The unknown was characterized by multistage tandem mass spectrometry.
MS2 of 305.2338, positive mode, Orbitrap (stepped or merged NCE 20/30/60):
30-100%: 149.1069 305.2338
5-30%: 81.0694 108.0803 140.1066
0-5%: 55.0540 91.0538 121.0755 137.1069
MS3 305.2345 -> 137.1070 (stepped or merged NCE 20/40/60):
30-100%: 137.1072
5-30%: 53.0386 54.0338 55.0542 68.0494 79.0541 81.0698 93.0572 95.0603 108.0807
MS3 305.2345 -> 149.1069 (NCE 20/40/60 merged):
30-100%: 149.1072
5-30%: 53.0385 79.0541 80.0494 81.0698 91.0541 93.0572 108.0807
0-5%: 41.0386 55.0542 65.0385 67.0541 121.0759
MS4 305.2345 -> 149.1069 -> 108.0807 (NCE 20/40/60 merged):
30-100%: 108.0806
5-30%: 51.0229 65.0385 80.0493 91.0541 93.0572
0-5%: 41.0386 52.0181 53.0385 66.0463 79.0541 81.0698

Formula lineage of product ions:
C17H29N4O+ -(C9H16N2O)-> C8H13N2+
C17H29N4O+ -(C8H16N2O)-> C9H13N2+ -(C2H3N)-> C7H10N+
Q: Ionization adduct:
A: [M+H]+
Q: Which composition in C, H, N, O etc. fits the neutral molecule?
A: C17H28N4O
Q: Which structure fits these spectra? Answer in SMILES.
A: Cc1nc(CNC(=O)C2CCN(C)C(C)C2)c2n1CCCC2
